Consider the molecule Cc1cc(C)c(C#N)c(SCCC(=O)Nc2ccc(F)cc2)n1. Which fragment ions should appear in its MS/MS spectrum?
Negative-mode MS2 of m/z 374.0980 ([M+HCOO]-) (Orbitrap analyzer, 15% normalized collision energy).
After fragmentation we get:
(44.998, 5),(163.033, 100),(328.092, 11)
